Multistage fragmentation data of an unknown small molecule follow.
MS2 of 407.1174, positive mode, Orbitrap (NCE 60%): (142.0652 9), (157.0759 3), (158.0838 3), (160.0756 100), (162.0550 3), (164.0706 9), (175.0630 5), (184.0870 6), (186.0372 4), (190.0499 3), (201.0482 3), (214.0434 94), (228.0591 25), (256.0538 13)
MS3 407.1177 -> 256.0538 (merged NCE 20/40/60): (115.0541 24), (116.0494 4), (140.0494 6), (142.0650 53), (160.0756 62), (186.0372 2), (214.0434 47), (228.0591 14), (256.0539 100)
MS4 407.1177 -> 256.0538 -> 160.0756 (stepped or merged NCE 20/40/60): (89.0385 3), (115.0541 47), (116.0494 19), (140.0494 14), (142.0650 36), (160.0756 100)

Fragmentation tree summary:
C21H19N4O3S+ -(C8H9NO2)-> C13H10N3OS+ -(C3N2S)-> C10H10NO+
{"adduct": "[M+H]+", "formula": "C21H18N4O3S", "smiles": "Cc1cc2nnc(SCC(=O)Nc3ccc4c(c3)OCCO4)n2c2ccccc12"}
